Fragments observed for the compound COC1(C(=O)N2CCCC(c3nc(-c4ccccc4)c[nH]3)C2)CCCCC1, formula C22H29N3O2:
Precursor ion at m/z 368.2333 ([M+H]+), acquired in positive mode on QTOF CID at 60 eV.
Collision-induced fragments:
30-100%: [81.0711 113.0971 171.0927 199.1241]
5-30%: [77.0395 79.0556 109.0657 118.0662 150.1286 157.0768 158.0847 159.0923 197.1075 211.1234 228.1505]
0-5%: [91.0551 145.0770 183.0926 184.1000 226.1345]
CCS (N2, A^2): 189.3
